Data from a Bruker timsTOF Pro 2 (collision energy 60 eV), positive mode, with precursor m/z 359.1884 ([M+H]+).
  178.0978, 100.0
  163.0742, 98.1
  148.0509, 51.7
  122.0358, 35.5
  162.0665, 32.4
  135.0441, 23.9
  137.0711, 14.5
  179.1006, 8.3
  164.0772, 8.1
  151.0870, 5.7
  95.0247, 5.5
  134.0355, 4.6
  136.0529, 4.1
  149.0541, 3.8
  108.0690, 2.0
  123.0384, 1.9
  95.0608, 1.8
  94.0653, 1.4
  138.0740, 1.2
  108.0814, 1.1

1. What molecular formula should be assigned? C19H23FN4O2
2. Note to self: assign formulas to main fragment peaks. 178.0978 C9H12N3O+; 162.0665 C8H8N3O+; 148.0509 C7H6N3O+
3. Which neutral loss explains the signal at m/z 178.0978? C10H12FNO
4. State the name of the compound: N-(2-tert-butylpyrimidin-5-yl)-2-(3-fluorophenyl)morpholine-4-carboxamide
5. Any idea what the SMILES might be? O=C(Nc1cnc(C(C)(C)C)nc1)N1CCOC(c2cccc(F)c2)C1
